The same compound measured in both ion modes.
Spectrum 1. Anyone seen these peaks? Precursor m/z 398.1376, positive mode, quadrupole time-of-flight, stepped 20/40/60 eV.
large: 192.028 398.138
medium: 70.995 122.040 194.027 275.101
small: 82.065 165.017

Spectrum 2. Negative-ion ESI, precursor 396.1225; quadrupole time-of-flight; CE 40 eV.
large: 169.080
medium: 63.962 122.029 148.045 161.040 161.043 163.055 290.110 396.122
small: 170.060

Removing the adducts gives 397.1303 from 398.1376 as [M+H]+, 397.1298 from 396.1225 as [M-H]-.
formula: C18H24FN3O2S2
fragments: from the [M+H]+ precursor, 275.101 C15H16FN2S+; 192.028 C10H7FNS+; 70.995 C3H3S+
smiles: c1(F)ccc(-c2nc(CN3CCC(NS(=O)(=O)CCC)CC3)cs2)cc1
